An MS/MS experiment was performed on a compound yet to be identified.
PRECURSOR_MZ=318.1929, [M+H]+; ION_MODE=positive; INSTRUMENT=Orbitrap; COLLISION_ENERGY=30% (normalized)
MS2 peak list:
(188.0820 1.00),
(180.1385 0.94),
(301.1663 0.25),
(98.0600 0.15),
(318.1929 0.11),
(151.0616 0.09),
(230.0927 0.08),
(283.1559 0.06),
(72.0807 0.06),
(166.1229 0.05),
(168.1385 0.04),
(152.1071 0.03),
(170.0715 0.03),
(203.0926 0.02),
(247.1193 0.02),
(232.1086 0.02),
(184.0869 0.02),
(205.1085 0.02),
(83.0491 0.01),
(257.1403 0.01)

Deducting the [M+H]+ adduct from the precursor gives 318.1929 - 1.0073 = 317.1856 Da.
Within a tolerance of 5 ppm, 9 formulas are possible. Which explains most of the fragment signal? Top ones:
C8H25ClFN9O +0.5 ppm, 85%
C16H23N5O2 +1.4 ppm, 98%
C16H31NOS2 +2.9 ppm, 60%
Alternative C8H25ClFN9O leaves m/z 168.1385 unexplained; C16H23N5O2 annotates it as C10H18NO+.
Formula C16H23N5O2 matches the most product ion signal (+1.4 ppm, 8 rings plus double bonds).
Interpretation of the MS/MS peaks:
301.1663 C16H21N4O2+, loss of ammonia (H3N)
283.1559 C16H19N4O+, loss of H5NO
230.0927 C12H12N3O2+, loss of C4H12N2
188.0820 C10H10N3O+, loss of C6H14N2O
180.1385 C11H18NO+, loss of C5H6N4O
151.0616 C6H7N4O+, loss of C10H17NO
98.0600 C5H8NO+, loss of C11H16N4O
Conclusion: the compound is C1CCN(C(=O)CC2CCN(c3nccnc3C(N)=O)CC2)C1, formula C16H23N5O2.
